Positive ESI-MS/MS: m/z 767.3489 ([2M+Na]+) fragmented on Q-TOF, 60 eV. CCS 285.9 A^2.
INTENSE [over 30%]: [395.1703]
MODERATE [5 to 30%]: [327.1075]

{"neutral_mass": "372.1798", "formula": "C19H24N4O4", "precursor_ion": "C38H48N8NaO8+"}
